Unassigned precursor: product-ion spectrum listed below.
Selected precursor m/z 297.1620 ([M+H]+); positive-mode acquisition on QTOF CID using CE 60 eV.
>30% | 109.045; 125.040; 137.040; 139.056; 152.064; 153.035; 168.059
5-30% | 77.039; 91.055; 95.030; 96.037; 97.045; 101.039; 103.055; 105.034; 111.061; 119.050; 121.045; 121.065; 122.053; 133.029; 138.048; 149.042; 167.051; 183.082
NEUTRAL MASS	296.1536
PRECURSOR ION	C15H22FN2O3+
DIAGNOSTIC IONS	109.045 = fluorobenzyl, 91.055 = benzyl/tropylium
FORMULA	C15H21FN2O3
SMILES	C=C(C)CNC(=O)NC(C)c1cc(OC)c(OC)cc1F
